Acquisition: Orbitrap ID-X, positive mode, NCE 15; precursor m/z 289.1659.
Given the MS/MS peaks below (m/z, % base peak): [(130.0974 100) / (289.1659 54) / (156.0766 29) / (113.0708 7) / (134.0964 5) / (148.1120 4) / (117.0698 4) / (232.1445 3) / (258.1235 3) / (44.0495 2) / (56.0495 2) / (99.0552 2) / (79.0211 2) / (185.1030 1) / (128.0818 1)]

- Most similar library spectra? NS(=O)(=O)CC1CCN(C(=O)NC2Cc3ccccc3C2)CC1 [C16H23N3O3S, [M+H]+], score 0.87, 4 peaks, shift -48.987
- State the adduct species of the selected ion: [M+H]+
- Formulas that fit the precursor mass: C15H20N4O2 (0.0 ppm), C15H28OS2 (+1.6 ppm), C12H21FN4O3 (-4.0 ppm); 10 CHNOPSFCl formulas within 5 ppm
- Formula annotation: C15H20N4O2
- In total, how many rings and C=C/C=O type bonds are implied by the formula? 8
- Top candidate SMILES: CNC(=O)NC1CN(C(=O)NC2CC2c2ccccc2)C1
- Can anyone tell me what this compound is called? 3-[(methylcarbamoyl)amino]-N-[(1R,2S)-2-phenylcyclopropyl]azetidine-1-carboxamide
